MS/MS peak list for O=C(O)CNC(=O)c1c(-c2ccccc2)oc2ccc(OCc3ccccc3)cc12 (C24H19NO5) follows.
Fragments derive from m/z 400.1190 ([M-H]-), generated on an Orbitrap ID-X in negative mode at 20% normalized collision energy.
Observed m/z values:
strong (>30%): 208.0512 [C14H8O2-] 265.0723 [C16H11NO3-] 400.1164 [C24H18NO5-]
medium (5-30%): 264.0646 [C16H10NO3-] 299.1057 [C21H15O2-] 356.1269 [C23H18NO3-]
weak (<5%): 100.0031 [C3H2NO3-]
